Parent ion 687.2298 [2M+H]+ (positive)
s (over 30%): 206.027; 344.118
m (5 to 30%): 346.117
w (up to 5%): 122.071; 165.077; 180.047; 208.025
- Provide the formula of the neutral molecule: C16H17N5O2S
- how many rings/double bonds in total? 11
- Anyone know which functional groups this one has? amide, furan, thiazole
- Proposed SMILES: Cc1ccc(-c2nc(C)c(C(=O)NCc3nnc4n3CCC4)s2)o1
- Instrument: Bruker timsTOF Pro 2
- Collision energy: stepped 20/40/60 eV
- Collision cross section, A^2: 248.8
